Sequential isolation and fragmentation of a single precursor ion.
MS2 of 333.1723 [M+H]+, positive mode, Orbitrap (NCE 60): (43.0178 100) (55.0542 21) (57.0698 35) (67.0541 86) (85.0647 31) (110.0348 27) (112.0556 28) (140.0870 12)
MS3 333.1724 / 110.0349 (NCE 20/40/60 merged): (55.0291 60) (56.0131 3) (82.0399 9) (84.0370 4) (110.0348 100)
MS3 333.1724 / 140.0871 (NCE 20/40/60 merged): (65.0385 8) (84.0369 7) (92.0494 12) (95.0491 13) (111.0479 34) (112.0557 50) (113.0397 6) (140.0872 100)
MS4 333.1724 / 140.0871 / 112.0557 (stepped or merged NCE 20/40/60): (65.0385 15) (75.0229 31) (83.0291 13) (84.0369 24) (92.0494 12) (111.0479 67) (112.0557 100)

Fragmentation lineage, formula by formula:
C17H22FN4O2+, minus C13H18FNO gives C4H4N3O+
C17H22FN4O2+, minus C9H11N3O2 gives C8H11FN+, minus C2H4 gives C6H7FN+
FORMULA: C17H21FN4O2
SMILES: CCc1ccc(NC(=O)Nc2cnn(CC3CCCO3)c2)cc1F
